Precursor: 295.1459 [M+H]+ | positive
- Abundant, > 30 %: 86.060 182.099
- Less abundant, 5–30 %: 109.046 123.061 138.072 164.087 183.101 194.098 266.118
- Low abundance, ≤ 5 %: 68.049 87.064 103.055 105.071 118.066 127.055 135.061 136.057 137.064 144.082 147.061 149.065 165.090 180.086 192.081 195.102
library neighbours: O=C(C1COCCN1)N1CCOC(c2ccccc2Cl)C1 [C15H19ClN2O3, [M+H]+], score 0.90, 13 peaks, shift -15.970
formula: C15H19FN2O3
precursor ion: C15H20FN2O3+
fragments: 194.098 C11H13FNO+, 182.099 C10H13FNO+, 164.087 C10H11FN+, 123.061 C8H8F+, 86.060 C4H8NO+
diagnostic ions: 109.046 = fluorobenzyl
smiles: O=C(C1CNCCO1)N1CCOC(c2ccccc2F)C1
instrument: Bruker timsTOF Pro 2
collision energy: 40 eV
ccs: 170.6
